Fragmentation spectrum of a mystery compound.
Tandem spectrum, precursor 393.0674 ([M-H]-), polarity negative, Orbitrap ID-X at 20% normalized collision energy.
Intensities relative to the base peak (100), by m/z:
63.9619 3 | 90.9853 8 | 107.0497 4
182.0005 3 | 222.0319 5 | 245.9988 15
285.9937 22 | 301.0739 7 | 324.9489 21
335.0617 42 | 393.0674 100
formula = C18H19ClN2O4S
smiles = Cc1cccc(OCC(=O)Nc2ccc(Cl)c(N3CCCS3(=O)=O)c2)c1
